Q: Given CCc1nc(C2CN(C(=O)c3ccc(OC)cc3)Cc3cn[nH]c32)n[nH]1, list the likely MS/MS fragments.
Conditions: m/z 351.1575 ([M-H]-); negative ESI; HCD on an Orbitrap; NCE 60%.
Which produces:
strong (>30%): 188.0934 [C9H10N5-] 105.0453 [C6H5N2-]
medium (5-30%): 200.0935 [C10H10N5-] 161.0826 [C8H9N4-] 160.0874 145.0639 135.0671 [C6H7N4-] 110.0719 [C5H8N3-] 106.0406 [C5H4N3-] 91.0296 [C5H3N2-] 78.0344 [C5H4N-] 65.0140 [C3HN2-] 52.0188 [C3H2N-]
weak (<5%): 186.0778 [C9H8N5-] 159.0795 134.0719 [C7H8N3-] 131.0482 [C7H5N3-] 121.0515 103.0297 [C6H3N2-] 79.0296 [C4H3N2-]
